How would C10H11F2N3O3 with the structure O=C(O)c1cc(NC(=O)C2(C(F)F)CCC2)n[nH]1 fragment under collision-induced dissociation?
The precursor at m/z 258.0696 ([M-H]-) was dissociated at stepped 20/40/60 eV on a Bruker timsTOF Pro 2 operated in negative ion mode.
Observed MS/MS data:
minor [up to 5%]: 70.994 [C3FO-], 91.000 [C3HF2O-], 97.021, 105.046, 125.053, 131.062, 148.058 [C6H8F2NO-]
intermediate [5 to 30%]: 65.015 [C3HN2-], 145.022
dominant [over 30%]: 173.054, 214.080 [C9H10F2N3O-], 258.070 [C10H10F2N3O3-]
